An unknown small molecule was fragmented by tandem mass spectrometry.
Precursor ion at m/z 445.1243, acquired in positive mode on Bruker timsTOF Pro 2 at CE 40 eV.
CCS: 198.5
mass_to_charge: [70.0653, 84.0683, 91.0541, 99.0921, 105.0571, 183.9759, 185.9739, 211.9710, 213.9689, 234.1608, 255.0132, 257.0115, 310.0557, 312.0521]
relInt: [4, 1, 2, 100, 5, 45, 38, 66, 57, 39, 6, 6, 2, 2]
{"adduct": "[M+H]+", "formula": "C21H25BrN4O2", "groups": "amide; tertiary amine; benzene ring; pyridine; piperazine; aryl bromide", "smiles": "Cc1ccc(Br)c(CC(=O)N2CCN(CC(=O)NCc3ccccc3)CC2)n1"}
